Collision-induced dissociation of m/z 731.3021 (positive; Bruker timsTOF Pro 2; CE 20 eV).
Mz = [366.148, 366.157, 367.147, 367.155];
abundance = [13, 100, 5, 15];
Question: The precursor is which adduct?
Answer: [2M+H]+
Question: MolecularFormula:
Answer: C19H19N5O3
Question: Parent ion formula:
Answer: C38H39N10O6+
